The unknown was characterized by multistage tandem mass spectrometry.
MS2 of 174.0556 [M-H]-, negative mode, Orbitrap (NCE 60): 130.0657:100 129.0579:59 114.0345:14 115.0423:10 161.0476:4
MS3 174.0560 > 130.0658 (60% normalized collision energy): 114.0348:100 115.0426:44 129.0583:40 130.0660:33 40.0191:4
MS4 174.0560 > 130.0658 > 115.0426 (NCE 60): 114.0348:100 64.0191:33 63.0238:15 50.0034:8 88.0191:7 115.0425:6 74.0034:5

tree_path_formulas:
C10H8NO2- -(CO2)-> C9H8N- -(CH3)-> C8H5N-
{"formula": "C10H9NO2", "smiles": "Cc1ccc2cc(C(=O)O)[nH]c2c1"}
